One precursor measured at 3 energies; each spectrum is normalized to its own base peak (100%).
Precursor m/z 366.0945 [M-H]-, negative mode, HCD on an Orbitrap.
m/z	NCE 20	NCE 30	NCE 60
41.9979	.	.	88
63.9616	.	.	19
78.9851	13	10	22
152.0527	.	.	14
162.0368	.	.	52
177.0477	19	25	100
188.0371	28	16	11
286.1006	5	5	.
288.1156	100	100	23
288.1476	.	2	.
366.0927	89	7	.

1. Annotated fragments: 288.1156 C15H18N3OS-; 188.0371 C7H10NO3S-; 41.9979 CNO-
2. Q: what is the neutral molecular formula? C16H21N3O3S2
3. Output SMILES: Cc1cc(C)c2sc(NC(=O)C3CCCCN3S(C)(=O)=O)nc2c1
